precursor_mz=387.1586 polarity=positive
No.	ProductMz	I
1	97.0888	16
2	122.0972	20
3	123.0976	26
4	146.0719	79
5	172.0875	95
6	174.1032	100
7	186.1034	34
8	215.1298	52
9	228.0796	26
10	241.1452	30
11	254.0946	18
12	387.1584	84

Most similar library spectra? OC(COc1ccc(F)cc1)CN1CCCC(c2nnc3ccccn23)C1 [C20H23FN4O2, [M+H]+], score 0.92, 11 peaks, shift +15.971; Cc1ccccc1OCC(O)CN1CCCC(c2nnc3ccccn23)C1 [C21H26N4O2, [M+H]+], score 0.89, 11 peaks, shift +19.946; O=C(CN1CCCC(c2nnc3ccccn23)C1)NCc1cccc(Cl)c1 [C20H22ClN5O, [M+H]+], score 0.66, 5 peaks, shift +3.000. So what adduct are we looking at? [M+H]+. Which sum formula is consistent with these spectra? C20H23ClN4O2. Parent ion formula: C20H24ClN4O2+. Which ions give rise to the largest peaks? 174.1032 C10H12N3+, 172.0875 C10H10N3+, 146.0719 C8H8N3+. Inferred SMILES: OC(COc1ccc(Cl)cc1)CN1CCCC(c2nnc3ccccn23)C1. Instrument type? Bruker timsTOF Pro 2. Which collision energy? 40 eV. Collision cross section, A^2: 192.5.
